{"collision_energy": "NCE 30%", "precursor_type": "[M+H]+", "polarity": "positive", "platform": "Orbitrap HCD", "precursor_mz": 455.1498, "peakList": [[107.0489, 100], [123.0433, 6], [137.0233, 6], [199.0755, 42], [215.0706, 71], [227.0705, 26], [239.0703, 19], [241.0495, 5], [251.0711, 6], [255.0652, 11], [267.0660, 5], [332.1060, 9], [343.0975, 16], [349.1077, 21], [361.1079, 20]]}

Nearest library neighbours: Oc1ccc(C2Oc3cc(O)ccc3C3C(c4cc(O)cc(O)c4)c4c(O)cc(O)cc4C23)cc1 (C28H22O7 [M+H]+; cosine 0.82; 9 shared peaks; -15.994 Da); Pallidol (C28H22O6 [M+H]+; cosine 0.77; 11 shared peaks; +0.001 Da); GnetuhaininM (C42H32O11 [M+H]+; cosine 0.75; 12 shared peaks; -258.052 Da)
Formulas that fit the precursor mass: C14H28ClN8O3PS (-1.3 ppm), C28H22O6 (+1.9 ppm), C17H30ClF3O6S (+4.7 ppm), C23H31ClO3S2 (+4.9 ppm); 148 CHNOPSFCl formulas within 5 ppm
Empirical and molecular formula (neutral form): C28H22O6
Elemental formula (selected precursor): C28H23O6+
Double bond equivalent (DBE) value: 18
Biosynthetic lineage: Shikimates and Phenylpropanoids; Stilbenoids; Oligomeric stibenes
Substructures: phenol, benzene ring
Title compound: Epsilon-viniferin
Suggested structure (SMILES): Oc1ccc(C=Cc2cc(O)cc3c2C(c2cc(O)cc(O)c2)C(c2ccc(O)cc2)O3)cc1
Anyone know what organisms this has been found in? Vitis vinifera, Gnetum parvifolium, Vitis heyneana, Gnetum latifolium and 39 more
